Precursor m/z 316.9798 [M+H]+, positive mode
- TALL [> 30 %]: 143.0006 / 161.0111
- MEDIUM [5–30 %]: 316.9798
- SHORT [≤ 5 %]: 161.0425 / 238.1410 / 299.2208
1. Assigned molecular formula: C10H10BrClN4O
2. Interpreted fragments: 143.0006 C5H4ClN2O+
3. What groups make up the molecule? pyrazole, aryl chloride, aryl bromide
4. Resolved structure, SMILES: Cc1nn(C(=O)c2nn(C)cc2Cl)c(C)c1Br
5. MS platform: Orbitrap ID-X
6. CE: 15% (normalized)
